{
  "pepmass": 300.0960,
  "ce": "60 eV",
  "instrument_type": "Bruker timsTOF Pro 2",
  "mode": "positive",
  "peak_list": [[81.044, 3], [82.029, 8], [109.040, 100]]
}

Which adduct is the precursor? [M+H]+
Identify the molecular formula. C13H12F3N3O2
Main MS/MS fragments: 109.040 C5H5N2O+, 81.044 C4H5N2+
What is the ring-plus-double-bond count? 8
Please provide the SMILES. Cn1cc(C(=O)Nc2ccc(F)cc2OCC(F)F)cn1
